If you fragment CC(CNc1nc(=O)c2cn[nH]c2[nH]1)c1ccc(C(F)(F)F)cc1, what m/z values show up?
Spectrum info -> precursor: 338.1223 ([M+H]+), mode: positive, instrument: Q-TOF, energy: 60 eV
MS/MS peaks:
- MINOR, ≤ 5 %: 110.0352, 167.0674
- INTERMEDIATE, 5–30 %: 79.0295, 119.0296, 139.0362
- DOMINANT, > 30 %: 109.0454 [C7H6F+], 135.0307 [C5H3N4O+], 159.0423 [C8H6F3+]
Collision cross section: 167.5
